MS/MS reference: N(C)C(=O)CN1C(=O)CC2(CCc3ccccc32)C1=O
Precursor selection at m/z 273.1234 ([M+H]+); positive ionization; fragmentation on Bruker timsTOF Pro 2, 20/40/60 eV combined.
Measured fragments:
#mass/charge	norm. int.	label
127.0549	21	C10H7+
128.0623	65	C10H8+
129.0699	100	C10H9+
143.0856	23	C11H11+
157.0652	53	C11H9O+
186.0917	97	C12H12NO+
214.0867	46	C13H12NO2+
273.1240	15	C15H17N2O3+
Collision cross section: 161.7
